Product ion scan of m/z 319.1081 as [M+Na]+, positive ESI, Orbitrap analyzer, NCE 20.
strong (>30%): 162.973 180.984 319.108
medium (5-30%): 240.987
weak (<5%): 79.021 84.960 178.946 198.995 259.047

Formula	C14H20N2O3S
Precursor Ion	C14H20N2NaO3S+
Smiles	COC(=O)c1nc(CCNC(=O)C(C)C2CC2)sc1C
Name	methyl 2-[2-(2-cyclopropylpropanamido)ethyl]-5-methyl-1,3-thiazole-4-carboxylate
